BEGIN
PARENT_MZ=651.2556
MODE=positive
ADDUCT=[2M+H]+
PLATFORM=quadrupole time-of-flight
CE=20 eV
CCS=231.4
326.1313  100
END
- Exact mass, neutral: 325.1238
- What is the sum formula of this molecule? C15H17F2N3O3
- Note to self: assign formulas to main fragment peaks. 326.1313 C15H18F2N3O3+
